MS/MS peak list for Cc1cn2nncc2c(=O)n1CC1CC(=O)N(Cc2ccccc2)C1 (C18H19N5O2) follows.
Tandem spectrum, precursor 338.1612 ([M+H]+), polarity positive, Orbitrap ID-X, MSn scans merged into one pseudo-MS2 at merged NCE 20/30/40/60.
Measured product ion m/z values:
s 30-100%:
91.054; 65.039; 186.091
m 5-30%:
338.161
w 0-5%:
151.061; 63.023; 51.023; 109.076
